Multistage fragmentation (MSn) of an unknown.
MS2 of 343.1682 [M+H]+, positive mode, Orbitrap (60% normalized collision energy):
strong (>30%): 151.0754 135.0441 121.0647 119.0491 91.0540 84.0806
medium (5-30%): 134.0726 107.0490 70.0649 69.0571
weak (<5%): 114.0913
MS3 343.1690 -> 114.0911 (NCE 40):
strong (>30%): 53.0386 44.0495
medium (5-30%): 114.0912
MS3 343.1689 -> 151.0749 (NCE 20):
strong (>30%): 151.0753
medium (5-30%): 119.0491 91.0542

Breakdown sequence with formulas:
C16H27N2O4S+ -(C10H15NO3S)-> C6H12NO+
Question: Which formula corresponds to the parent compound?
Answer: C16H26N2O4S
Question: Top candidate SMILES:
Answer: COc1cc(C(C)NCC2(O)CCN(C)C2)ccc1S(C)(=O)=O
